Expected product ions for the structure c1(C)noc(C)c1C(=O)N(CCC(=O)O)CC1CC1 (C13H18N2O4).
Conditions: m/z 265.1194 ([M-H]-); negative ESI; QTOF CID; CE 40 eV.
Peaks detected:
65.9971 = 7; 96.0450 = 100; 148.0741 = 4; 193.0974 = 25
CCS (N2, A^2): 172.7
